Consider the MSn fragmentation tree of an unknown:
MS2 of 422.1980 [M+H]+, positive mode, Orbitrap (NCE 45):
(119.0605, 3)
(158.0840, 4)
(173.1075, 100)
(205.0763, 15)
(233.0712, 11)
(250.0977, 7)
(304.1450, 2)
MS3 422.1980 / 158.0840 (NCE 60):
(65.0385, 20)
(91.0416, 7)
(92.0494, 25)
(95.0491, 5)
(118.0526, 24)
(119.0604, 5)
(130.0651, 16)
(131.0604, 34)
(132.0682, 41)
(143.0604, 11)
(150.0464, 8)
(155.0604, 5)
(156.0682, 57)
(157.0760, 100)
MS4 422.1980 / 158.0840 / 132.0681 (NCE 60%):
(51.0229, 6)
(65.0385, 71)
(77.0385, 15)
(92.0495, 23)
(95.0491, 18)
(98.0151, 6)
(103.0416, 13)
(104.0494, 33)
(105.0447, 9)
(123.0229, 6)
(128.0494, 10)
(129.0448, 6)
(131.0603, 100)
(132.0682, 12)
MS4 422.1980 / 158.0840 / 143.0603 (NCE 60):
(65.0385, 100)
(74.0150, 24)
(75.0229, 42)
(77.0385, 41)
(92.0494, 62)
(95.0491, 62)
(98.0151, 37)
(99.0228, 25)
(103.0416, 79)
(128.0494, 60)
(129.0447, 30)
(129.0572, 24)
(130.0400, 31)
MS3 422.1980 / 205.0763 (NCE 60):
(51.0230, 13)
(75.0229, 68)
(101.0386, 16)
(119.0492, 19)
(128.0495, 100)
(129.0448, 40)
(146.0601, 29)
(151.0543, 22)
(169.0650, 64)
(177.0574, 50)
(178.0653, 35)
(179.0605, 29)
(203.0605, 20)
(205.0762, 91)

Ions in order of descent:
C26H24N5O+, minus C16H14N3O gives C10H10N2+, minus C2H2 gives C8H8N2+
C26H24N5O+, minus C16H14N3O gives C10H10N2+, minus CH3 gives C9H7N2+
C26H24N5O+, minus C12H15N3O gives C14H9N2+
Q: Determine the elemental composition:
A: C26H23N5O
Q: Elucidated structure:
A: CC(C)C(NC(=O)c1cc(-c2cccnc2)nc2ccccc12)c1nc2ccccc2[nH]1
